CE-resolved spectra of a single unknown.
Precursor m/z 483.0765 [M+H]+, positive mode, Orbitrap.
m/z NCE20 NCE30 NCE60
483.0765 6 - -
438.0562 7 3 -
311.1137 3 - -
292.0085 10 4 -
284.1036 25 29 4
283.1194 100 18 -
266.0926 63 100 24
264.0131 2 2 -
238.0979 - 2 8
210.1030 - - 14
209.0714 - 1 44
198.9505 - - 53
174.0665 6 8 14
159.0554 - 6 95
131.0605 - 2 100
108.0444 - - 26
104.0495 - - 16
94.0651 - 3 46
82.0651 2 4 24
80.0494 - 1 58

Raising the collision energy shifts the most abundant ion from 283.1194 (C15H15N4O2+) to 131.0605 (C8H7N2+).
{"formula": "C21H19BrN6O3", "smiles": "NC(=O)c1nn(CC(=O)N2C(C(=O)Nc3cccc(Br)n3)CC3CC32)c2ccccc12", "name": "Complement factor D-IN-1"}
